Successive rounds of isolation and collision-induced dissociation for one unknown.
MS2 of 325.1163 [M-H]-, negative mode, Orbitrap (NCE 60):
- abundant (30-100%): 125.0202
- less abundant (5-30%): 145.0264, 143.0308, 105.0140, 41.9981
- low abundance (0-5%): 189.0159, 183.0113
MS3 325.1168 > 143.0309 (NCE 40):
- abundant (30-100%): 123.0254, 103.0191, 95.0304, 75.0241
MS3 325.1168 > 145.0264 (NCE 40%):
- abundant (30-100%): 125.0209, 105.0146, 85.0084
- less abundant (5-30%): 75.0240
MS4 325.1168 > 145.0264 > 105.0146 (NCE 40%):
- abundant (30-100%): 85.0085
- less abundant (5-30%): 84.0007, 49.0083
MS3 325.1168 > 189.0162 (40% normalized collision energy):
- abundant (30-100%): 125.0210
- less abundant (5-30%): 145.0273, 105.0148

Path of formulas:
C16H16F3N2O2- -(C9H12N2O2)-> C7H4F3- -(F2H2)-> C7H2F-
- So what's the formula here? C16H17F3N2O2
- Any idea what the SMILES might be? FC(F)c1cccc(C(=O)NC2CCC(=O)NC23CCC3)c1F
